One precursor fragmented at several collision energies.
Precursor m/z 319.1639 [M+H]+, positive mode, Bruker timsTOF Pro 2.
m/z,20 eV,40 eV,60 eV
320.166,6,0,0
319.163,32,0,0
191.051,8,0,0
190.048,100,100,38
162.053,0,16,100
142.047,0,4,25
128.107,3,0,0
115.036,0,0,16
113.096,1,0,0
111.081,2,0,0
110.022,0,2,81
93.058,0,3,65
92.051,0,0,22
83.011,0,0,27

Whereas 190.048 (C8H7F3NO+) is the most intense fragment under gentle conditions, 162.053 (C7H7F3N+) prevails under harsh ones.
Which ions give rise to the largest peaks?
190.048 C8H7F3NO+, 162.053 C7H7F3N+, 93.058 C6H7N+, 83.011 C2H2F3+
What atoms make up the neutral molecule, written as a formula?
C15H21F3N2O2
Candidate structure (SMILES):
CC(NCc1ccc(OCC(F)(F)F)nc1)C1CCCCO1
Identify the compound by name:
[1-(oxan-2-yl)ethyl]({[6-(2,2,2-trifluoroethoxy)pyridin-3-yl]methyl})amine
